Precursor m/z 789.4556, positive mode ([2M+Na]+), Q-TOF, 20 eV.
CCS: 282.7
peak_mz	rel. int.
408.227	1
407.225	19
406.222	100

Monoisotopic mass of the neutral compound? 383.2321. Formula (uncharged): C21H29N5O2. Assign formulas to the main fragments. 406.222 C21H29N5NaO2+.
